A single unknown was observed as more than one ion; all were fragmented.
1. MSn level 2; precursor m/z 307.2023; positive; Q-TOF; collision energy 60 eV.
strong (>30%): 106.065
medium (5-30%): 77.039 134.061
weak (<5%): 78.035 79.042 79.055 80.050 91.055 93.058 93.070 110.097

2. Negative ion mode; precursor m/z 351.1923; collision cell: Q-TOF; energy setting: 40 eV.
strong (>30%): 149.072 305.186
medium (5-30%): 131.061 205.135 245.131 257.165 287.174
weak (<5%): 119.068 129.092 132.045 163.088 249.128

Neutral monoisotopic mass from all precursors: 306.1950 from 307.2023 as [M+H]+, 306.1941 from 351.1923 as [M+HCOO]-.
Formula	C17H26N2O3
Fragments	from the [M+H]+ precursor, 134.061 C8H8NO+, 106.065 C7H8N+, 93.058 C6H7N+, 78.035 C5H4N+, 77.039 C6H5+
Smiles	C(C)(C)(CNC(=O)CCc1ccncc1)C1(O)CCCOC1
